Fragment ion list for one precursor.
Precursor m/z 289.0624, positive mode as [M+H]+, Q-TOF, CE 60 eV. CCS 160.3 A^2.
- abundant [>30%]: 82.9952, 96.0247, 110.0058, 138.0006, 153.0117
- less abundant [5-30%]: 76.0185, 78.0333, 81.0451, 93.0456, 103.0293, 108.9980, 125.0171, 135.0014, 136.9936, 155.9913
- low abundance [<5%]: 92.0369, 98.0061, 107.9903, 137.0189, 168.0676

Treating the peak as [M+H]+ leaves a neutral of 289.0624 - 1.0073 = 288.0551 Da.
Formula: C12H11F3N2OS, +2.4 ppm, RDBE 7 (one of 57 candidates at 10 ppm).
Consistent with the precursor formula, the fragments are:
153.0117 C6H5N2OS+, loss of C6H7F3
138.0006 C6H4NOS+, loss of C6H8F3N
135.0014 C6H3N2S+, loss of C6H9F3O
110.0058 C5H4NS+, loss of C7H8F3NO
108.9980 C5H3NS+, loss of C7H9F3NO
103.0293 C6H3N2+, loss of C6H9F3OS
76.0185 C5H2N+, loss of C7H10F3NOS
Structural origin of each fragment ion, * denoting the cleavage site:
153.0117 *NC(=O)c1cccnc1S*
138.0006 *Sc1ncccc1C(*)=O
110.0058 *Sc1ncccc1*
108.9980 *Sc1ncccc1*
Pretty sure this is O=C(NC1CC=CC1)c1cccnc1SC(F)(F)F - formula checks out as C12H11F3N2OS.
